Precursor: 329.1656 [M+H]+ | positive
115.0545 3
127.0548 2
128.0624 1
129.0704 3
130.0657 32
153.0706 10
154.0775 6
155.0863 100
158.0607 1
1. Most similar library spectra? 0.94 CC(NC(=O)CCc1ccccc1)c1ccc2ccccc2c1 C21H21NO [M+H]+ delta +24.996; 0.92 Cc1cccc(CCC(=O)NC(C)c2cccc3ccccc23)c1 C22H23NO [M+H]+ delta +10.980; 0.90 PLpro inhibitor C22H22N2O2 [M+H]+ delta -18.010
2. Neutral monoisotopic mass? 328.1576
3. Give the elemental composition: C22H20N2O
4. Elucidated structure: CC(NC(=O)Cc1c[nH]c2ccccc12)c1ccc2ccccc2c1
5. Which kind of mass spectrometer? Bruker timsTOF Pro 2
6. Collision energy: 40 eV
7. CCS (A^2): 182.2
